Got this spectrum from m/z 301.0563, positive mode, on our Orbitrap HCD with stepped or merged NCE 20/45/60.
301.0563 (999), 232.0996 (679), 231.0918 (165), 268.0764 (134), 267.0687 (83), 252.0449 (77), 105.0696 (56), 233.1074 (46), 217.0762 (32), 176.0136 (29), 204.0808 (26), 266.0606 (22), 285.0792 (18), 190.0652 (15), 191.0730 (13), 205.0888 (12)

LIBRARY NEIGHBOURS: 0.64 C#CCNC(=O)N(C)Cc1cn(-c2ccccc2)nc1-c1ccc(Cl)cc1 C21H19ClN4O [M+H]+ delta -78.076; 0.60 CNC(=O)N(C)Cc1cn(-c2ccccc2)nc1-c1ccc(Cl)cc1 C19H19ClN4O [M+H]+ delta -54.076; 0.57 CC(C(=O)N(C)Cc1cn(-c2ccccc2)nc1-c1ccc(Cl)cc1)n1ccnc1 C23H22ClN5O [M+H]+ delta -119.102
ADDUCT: [M+H]+
CANDIDATE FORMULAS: C16H13ClN2S (+0.8 ppm), C13H14ClFN2OS (-3.1 ppm), C8H11F3N4O3S (-4.6 ppm); 31 CHNOPSFCl formulas within 5 ppm
FORMULA: C16H13ClN2S
FRAGMENTS: 217.0762 C15H9N2+
GROUPS: aniline nitrogen; benzene ring; aryl chloride
NAME: 7-chloro-5-(2-methylphenyl)-1,3-dihydro-2H-1,4-benzodiazepine-2-thione
SMILES: Cc1ccccc1C1=NCC(=S)Nc2ccc(Cl)cc21
